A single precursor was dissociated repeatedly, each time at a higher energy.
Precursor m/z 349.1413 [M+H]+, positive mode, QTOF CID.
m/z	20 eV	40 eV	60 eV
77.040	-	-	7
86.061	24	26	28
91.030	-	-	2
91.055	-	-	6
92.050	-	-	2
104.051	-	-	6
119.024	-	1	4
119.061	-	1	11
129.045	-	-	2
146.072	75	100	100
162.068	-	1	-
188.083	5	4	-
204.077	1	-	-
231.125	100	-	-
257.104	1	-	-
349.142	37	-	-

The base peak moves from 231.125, C12H15N4O+, at the lowest energy to 146.072, C8H8N3+, at the highest.
Which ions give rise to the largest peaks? 231.125 C12H15N4O+, 146.072 C8H8N3+, 119.061 C7H7N2+, 86.061 C4H8NO+. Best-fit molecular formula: C18H16N6O2. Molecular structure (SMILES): N#Cc1c[nH]c(C(=O)N2CCOCC2c2ncnn2-c2ccccc2)c1.
